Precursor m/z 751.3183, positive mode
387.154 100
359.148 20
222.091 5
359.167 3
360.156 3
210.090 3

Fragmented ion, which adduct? [2M+Na]+
Monoisotopic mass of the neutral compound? 364.1648
Which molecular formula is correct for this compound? C19H20N6O2
Fragmentation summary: 387.154 C19H20N6NaO2+
Structure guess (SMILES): Cc1ccc(OCc2cccc(C(=O)N3CCCC3c3nnn[nH]3)c2)cn1
MS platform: Bruker timsTOF Pro 2
Energy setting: 40 eV
Collision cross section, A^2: 275.3
